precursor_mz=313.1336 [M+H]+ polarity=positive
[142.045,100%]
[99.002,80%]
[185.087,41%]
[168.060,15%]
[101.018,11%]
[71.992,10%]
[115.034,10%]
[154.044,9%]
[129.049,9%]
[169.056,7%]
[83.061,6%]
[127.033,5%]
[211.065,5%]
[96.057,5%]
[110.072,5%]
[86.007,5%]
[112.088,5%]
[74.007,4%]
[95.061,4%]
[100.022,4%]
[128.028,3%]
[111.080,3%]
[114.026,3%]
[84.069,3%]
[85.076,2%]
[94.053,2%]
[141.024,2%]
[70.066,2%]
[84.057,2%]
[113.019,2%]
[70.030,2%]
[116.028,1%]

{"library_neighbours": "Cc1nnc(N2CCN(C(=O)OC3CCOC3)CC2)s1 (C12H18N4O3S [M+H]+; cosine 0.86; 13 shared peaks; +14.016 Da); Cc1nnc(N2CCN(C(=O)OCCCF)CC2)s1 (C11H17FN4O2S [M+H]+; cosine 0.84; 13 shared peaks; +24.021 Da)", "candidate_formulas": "C15H21ClF4 (-1.5 ppm), C13H26ClO4P (+1.9 ppm), C13H20N4O3S (+2.3 ppm), C19H21O2P (-5.1 ppm), C15H21ClN2O3 (+7.2 ppm); 40 CHNOPSFCl formulas within 10 ppm", "formula": "C13H20N4O3S", "groups": "carbamate; piperazine", "smiles": "Cc1nnc(N2CCN(C(=O)OCC3CCCO3)CC2)s1", "instrument": "Bruker timsTOF Pro 2", "collision_energy": "60 eV", "ccs": "162.1"}
